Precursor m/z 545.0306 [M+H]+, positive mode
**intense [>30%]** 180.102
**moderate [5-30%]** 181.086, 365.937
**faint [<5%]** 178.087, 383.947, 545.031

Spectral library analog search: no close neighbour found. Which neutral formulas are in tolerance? C20H13F4N4O6PS (+0.7 ppm), C23H17Cl2F3N2O4S (-0.9 ppm), C16H17ClF4O14 (-1.8 ppm), C22H14ClF5N4OS2 (+2.9 ppm), C33H9FN4S2 (-3.6 ppm); 391 CHNOPSFCl formulas within 5 ppm. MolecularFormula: C23H17Cl2F3N2O4S. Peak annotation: 365.937 C13H5Cl2F3NO2S+, 180.102 C10H14NO2+. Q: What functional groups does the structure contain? amide, methoxy, benzene ring, pyridine, trifluoromethyl, aryl chloride. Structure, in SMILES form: COc1cc2c(cc1OC)CN(C(=O)c1c(Sc3c(Cl)cccc3Cl)cc(C(F)(F)F)[nH]c1=O)C2. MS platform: Orbitrap ID-X. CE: NCE 20%.
